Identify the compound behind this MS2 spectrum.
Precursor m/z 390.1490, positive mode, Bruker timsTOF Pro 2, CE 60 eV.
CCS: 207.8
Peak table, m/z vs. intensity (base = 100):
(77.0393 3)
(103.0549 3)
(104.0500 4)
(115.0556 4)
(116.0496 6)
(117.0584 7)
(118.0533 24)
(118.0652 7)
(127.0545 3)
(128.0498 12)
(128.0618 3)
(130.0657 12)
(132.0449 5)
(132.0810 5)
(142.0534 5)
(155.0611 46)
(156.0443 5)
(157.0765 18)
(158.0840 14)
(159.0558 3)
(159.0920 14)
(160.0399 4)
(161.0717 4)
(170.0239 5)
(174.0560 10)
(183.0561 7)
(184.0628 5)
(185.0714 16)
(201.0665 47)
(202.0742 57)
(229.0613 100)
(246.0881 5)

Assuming [M+H]+, what neutral mass results? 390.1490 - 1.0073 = 389.1417 Da.
Taking C19H23N3O4S from the 111 candidates at 10 ppm (+2.0 ppm error, RDBE 10).
Peak-by-peak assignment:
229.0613 C12H9N2O3+, loss of C7H15NOS
202.0742 C11H10N2O2+, loss of C8H14NO2S
201.0665 C11H9N2O2+, loss of C8H15NO2S
185.0714 C11H9N2O+, loss of C8H15NO3S
158.0840 C10H10N2+, loss of C9H14NO4S
157.0765 C10H9N2+, loss of C9H15NO4S
155.0611 C10H7N2+, loss of C9H17NO4S
Confirmed: CSC1(CNC(=O)c2ccc(-n3ncc(C(=O)O)c3C)cc2)CCOCC1 (C19H23N3O4S).
